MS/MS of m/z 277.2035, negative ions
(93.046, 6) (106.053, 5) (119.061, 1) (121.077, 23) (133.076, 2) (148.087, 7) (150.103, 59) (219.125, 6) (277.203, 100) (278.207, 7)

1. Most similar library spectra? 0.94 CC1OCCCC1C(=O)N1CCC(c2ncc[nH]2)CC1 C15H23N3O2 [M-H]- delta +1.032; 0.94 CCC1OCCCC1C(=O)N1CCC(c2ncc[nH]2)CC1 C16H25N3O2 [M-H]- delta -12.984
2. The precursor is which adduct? [M-H]-
3. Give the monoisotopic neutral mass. 278.2107
4. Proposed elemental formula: C15H26N4O
5. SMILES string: CC(C)C(C(=O)N1CCC(c2c[nH]cn2)CC1)N(C)C
6. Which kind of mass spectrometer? Bruker timsTOF Pro 2
7. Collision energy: 20/40/60 eV combined
8. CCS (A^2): 174.5
